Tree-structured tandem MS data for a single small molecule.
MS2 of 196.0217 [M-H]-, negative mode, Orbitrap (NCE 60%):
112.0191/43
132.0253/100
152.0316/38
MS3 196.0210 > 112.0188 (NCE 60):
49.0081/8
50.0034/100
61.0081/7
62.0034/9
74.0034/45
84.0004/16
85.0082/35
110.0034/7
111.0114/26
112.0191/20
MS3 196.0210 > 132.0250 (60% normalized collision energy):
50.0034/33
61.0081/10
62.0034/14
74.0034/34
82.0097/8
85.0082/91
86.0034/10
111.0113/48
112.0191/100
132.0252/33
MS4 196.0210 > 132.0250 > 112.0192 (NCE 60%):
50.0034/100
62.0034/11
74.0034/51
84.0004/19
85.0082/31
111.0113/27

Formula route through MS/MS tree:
C9H4F2NO2- -(CH2F2O2)-> C8H2N-
C9H4F2NO2- -(CHFO2)-> C8H3FN- -(FH)-> C8H2N-
FORMULA: C9H5F2NO2
NAME: 4,6-Difluoroindole-2-carboxylic acid
SMILES: O=C(O)c1cc2c(F)cc(F)cc2[nH]1
